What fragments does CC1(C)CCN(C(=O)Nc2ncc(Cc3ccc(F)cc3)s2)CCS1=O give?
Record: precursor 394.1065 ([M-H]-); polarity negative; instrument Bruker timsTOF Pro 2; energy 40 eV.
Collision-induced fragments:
up to 5%: 74.007,86.007,173.052. 5 to 30%: 72.999,97.994,180.029,210.071,233.062. over 30%: 142.070,207.040.
